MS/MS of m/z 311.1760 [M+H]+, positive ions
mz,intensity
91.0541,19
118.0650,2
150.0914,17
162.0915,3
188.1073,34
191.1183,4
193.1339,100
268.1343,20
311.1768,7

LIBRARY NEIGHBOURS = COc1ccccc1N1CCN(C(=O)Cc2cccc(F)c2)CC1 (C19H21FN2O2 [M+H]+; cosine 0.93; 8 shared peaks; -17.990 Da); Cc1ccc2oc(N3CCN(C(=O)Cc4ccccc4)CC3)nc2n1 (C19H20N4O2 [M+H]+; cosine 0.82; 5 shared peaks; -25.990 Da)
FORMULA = C19H22N2O2
PRECURSOR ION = C19H23N2O2+
FRAGMENTS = 268.1343 C17H18NO2+; 193.1339 C11H17N2O+; 188.1073 C12H14NO+
DIAGNOSTIC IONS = 91.0541 = benzyl/tropylium
GROUPS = amide, methoxy, aniline nitrogen, benzene ring, piperazine
SMILES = COc1ccccc1N1CCN(C(=O)Cc2ccccc2)CC1
NAME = PTGR2-IN-1
INSTRUMENT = Orbitrap ID-X
COLLISION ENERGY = NCE 30%
